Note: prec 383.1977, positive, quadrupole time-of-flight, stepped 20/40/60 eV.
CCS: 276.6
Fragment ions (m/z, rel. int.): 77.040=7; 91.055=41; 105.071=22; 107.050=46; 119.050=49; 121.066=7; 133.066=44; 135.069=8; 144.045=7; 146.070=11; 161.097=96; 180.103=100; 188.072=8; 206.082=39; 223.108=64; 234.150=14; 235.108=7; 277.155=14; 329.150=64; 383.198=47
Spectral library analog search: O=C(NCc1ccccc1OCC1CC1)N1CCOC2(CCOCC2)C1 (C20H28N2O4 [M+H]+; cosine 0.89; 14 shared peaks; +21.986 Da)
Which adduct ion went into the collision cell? [M+H]+
Monoisotopic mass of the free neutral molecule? 382.1893
Which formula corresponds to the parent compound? C22H26N2O4
Product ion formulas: 329.150 C18H21N2O4+; 223.108 C11H15N2O3+; 180.103 C10H14NO2+; 161.097 C11H13O+; 133.066 C9H9O+; 119.050 C8H7O+; 107.050 C7H7O+; 91.055 C7H7+
What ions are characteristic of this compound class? 91.055 = benzyl/tropylium
Does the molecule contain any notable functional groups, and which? phenol, urea, benzene ring, morpholine
Any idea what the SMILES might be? O=C(NCc1ccccc1OCC1CC1)N1CCOC(c2cccc(O)c2)C1
Identify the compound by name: N-{[2-(cyclopropylmethoxy)phenyl]methyl}-2-(3-hydroxyphenyl)morpholine-4-carboxamide
